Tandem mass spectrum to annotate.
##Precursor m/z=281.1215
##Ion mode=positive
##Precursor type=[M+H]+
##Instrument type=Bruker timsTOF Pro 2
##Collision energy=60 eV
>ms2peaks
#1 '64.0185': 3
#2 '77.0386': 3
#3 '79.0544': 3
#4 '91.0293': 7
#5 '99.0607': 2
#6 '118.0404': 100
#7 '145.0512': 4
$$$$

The [M+H]+ assignment implies a neutral mass of 281.1215 - 1.0073 = 280.1142 Da.
Formula: C13H14F2N4O, +2.3 ppm, RDBE 8 (one of 22 candidates at 10 ppm).
With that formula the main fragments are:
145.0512 C7H5N4+, loss of C6H10F2O
118.0404 C6H4N3+, loss of C7H11F2NO
77.0386 C6H5+, loss of C7H10F2N4O
64.0185 C4H2N+, loss of C9H13F2N3O
Annotation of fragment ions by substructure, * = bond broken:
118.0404 *c1ccc2nc[nH]c2n1
Annotated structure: N-(4,4-difluorocyclohexyl)-3H-imidazo[4,5-b]pyridine-5-carboxamide (C13H14F2N4O), O=C(NC1CCC(F)(F)CC1)c1ccc2nc[nH]c2n1
